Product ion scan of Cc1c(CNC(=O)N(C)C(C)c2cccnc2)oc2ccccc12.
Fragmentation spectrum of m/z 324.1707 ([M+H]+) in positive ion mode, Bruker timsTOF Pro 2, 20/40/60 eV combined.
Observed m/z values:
m/z:
80.0505 91.0552 106.0658 108.0813 115.0549 117.0706 121.0768 127.0550 135.0927 137.1081 145.0653 163.0865 180.1141 324.1712
abundance:
12 3 24 16 7 3 2 2 3 8 56 3 6 100
assignment:
[C5H6N+] [C7H7+] [C7H8N+] [C7H10N+] [C9H7+] [C9H9+] [C7H9N2+] [C10H7+] [C8H11N2+] [C8H13N2+] [C10H9O+] [C9H11N2O+] [C9H14N3O+] [C19H22N3O2+]
Collision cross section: 167.0
